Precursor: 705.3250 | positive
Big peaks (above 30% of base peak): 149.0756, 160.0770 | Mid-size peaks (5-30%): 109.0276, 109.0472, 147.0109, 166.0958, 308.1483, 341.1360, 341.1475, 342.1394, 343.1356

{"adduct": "[2M+H]+", "neutral_mass": "352.1587", "formula": "C21H21FN2O2", "fragments": "149.0756 C10H10F+", "smiles": "COc1ccc2[nH]cc(CC(=O)NCC3(c4ccccc4F)CC3)c2c1", "instrument": "Bruker timsTOF Pro 2", "collision_energy": "60 eV", "ccs": "248.9"}
